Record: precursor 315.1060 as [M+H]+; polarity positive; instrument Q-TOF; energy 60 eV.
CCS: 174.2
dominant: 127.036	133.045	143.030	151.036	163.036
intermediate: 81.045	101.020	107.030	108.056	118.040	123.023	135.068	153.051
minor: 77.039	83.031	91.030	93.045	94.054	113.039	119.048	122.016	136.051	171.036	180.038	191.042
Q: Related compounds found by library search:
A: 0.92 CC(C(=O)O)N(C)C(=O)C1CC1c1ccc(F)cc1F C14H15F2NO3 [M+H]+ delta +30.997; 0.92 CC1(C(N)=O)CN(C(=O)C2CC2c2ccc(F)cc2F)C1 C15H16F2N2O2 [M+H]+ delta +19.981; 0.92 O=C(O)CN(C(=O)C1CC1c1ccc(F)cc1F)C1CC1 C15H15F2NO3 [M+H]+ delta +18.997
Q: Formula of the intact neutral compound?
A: C16H12F2N4O
Q: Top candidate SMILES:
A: Cc1cncnc1-c1noc(C2CC2c2ccc(F)cc2F)n1
